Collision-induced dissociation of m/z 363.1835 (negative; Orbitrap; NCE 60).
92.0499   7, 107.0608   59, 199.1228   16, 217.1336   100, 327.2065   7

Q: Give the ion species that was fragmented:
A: [M+Cl]-
Q: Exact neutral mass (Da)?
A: 328.2151
Q: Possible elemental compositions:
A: C15H28F4N2O (+1.0 ppm), C13H25FN8O (+1.7 ppm), C10H26F2N8O2 (-1.8 ppm), C20H28N2O2 (-3.0 ppm), C18H27F3N2 (+4.5 ppm); 9 CHNOPSFCl formulas within 5 ppm
Q: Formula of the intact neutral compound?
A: C20H28N2O2
Q: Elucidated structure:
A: O=C(Nc1ccccc1NC(=O)C1CCCCC1)C1CCCCC1
Q: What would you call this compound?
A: N-{2-[(cyclohexylcarbonyl)amino]phenyl}cyclohexanecarboxamide
